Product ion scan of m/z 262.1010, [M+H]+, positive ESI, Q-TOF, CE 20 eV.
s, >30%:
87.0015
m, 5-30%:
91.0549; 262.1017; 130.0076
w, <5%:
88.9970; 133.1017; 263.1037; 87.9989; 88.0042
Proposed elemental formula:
C13H15N3OS
Proposed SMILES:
CCCC(NC(=O)c1cnns1)c1ccccc1
